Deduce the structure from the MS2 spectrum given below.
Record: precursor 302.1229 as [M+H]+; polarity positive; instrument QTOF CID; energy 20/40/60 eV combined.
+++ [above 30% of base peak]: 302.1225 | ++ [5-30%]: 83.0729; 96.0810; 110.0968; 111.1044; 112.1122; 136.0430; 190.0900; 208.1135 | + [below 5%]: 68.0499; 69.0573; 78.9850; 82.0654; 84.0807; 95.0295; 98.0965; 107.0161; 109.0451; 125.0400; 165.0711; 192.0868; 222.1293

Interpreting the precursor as [M+H]+ gives M = 302.1229 - 1.0073, i.e. 301.1156 Da.
Filtering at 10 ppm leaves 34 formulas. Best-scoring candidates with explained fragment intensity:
C14H18ClF2N3 -0.4 ppm, 92%
C11H21F2NO4S -1.0 ppm, 92%
C9H15F4N5O2 -1.9 ppm, 92%
C12H14F3N5O +1.9 ppm, 96%
C14H20FNO3S +2.8 ppm, 99%
The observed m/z 78.9850 matches CH3O2S+, which is contained in C14H20FNO3S and absent from C12H14F3N5O.
Note: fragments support C14H20FNO3S best. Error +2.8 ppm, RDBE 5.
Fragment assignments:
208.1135 C12H15FNO+, loss of C2H6O2S
190.0900 C8H16NO2S+, loss of C6H5FO
136.0430 C4H10NO2S+, loss of C10H11FO
112.1122 C7H14N+, loss of C7H7FO3S
111.1044 C7H13N+, loss of C7H8FO3S
110.0968 C7H12N+, loss of C7H9FO3S
96.0810 C6H10N+, loss of C8H11FO3S
84.0807 C5H10N+, loss of C9H11FO3S; tetrahydropyridinium (piperidine type)
83.0729 C5H9N+, loss of C9H12FO3S
Rough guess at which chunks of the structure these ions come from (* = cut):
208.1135 *CN1CCC(Oc2ccc(F)cc2)CC1
190.0900 *C1CCN(CCS(C)(=O)=O)CC1
112.1122 *CCN1CCC(*)CC1
111.1044 *CCN1CCC(*)CC1
Answer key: 4-(4-fluorophenoxy)-1-(2-methanesulfonylethyl)piperidine (C14H20FNO3S); SMILES CS(=O)(=O)CCN1CCC(Oc2ccc(F)cc2)CC1
